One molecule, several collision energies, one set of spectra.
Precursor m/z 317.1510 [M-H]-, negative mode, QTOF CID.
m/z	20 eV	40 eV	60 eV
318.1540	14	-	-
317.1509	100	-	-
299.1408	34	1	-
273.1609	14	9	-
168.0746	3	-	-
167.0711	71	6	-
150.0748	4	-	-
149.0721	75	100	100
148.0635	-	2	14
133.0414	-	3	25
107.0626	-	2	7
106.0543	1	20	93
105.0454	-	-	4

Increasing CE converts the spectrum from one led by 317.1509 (C17H21N2O4-) to one led by 149.0721 (C8H9N2O-).
FORMULA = C17H22N2O4
SMILES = CC(=O)Nc1ccc(NC(=O)CC2(C(=O)O)CCCCC2)cc1
